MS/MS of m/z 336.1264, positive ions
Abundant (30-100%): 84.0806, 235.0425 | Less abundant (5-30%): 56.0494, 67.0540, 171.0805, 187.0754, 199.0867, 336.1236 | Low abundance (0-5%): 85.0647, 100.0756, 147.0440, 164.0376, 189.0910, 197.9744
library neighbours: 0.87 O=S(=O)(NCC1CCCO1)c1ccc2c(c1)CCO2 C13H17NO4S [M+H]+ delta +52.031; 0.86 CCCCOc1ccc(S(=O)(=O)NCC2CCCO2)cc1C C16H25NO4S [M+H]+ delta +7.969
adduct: [M+H]+
candidate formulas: C17H21NO4S (0.0 ppm), C12H19ClF5N3 (+1.1 ppm), C10H18F5N5S (-3.5 ppm); 30 CHNOPSFCl formulas within 5 ppm
formula: C17H21NO4S
smiles: c1c(OCC)ccc2cc(S(=O)(=O)NCC3CCCO3)ccc12
instrument: Orbitrap ID-X
collision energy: 20% (normalized)
